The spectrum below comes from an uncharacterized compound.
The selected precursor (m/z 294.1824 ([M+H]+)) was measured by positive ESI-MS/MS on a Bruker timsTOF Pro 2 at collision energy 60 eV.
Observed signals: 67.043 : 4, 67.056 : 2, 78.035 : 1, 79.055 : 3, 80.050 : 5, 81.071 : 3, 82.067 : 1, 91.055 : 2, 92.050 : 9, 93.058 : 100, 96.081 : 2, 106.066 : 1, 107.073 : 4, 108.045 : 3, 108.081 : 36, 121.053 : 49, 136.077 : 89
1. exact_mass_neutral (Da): 293.1739
2. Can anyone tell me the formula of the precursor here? C15H24N3O3+
3. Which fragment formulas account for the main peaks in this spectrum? 136.077 C8H10NO+; 121.053 C7H7NO+; 108.081 C7H10N+; 93.058 C6H7N+; 92.050 C6H6N+
4. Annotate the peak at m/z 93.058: C6H7N+
5. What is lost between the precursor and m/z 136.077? C7H14N2O2
6. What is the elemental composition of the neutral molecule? C15H23N3O3
7. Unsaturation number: 6
8. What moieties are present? amide, alcohol, piperidine
9. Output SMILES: CCc1c(C(=O)N2CCCC(O)(CC(N)=O)C2)ccn1C
